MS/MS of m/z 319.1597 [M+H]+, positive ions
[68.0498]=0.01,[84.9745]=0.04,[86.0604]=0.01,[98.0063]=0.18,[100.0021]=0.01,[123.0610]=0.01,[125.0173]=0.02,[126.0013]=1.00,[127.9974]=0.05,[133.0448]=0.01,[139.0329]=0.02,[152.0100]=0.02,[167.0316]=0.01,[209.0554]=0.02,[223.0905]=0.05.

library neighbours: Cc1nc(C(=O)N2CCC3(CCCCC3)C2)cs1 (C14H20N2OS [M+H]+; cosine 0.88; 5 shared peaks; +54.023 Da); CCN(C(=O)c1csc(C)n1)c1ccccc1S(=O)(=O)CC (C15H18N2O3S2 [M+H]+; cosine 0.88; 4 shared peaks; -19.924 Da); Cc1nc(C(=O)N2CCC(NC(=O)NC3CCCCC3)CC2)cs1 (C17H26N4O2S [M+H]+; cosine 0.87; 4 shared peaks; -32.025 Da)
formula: C16H22N4OS
precursor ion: C16H23N4OS+
smiles: Cc1cc(C)n(CC2CCCCN2C(=O)c2csc(C)n2)n1
instrument: Bruker timsTOF Pro 2
collision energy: 60 eV
ccs: 175.2
